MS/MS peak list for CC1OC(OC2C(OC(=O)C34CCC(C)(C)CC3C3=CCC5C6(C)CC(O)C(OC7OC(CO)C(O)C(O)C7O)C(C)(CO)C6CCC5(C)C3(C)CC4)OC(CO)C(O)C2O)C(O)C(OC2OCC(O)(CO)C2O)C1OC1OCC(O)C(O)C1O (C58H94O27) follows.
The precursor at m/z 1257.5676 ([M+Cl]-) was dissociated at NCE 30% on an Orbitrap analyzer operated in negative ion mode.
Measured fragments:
{89.024, 47}  {337.114, 100}  {469.157, 66}  {649.396, 51}.
